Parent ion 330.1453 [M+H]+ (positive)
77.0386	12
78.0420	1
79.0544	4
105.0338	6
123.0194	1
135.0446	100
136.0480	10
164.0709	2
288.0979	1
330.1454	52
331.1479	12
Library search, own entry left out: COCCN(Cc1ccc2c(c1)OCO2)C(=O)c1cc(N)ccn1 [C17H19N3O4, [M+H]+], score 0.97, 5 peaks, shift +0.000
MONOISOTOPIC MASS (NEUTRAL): 329.1376
From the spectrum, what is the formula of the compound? C17H19N3O4
Assign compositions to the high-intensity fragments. 135.0446 C8H7O2+, 105.0338 C7H5O+, 77.0386 C6H5+
Proposed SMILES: C(C)Cn1nc(C(=O)N(C)Cc2ccc3c(c2)OCO3)ccc1=O
Instrument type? Bruker timsTOF Pro 2
Collision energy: stepped 20/40/60 eV
CCS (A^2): 176.8
